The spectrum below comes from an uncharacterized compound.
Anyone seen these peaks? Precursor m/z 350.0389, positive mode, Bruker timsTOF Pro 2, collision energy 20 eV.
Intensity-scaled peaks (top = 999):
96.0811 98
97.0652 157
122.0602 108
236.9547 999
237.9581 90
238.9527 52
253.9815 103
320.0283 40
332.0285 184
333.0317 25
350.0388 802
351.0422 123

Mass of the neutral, [M+H]+ basis: 350.0389 - 1.0073 = 349.0316 Da
Elemental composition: C16H16BrNO3, +0.8 ppm, RDBE 9.
The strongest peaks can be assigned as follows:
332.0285 C16H15BrNO2+, loss of water (H2O)
253.9815 C10H9BrNO2+, loss of C6H8O
236.9547 C10H6BrO2+, loss of C6H11NO
122.0602 C7H8NO+, loss of C9H9BrO2
97.0652 C6H9O+, loss of C10H8BrNO2
Product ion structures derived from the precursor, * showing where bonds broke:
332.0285 *CCC(NC(=O)c1oc2ccc(Br)cc2c1C)C(*)C=C
253.9815 *NC(=O)c1oc2ccc(Br)cc2c1C
236.9547 *C(=O)c1oc2ccc(Br)cc2c1C
97.0652 *C1CCOC1C=C
These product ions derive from C(=C)C1OCCC1NC(=O)c1oc2ccc(Br)cc2c1C, molecular formula C16H16BrNO3.
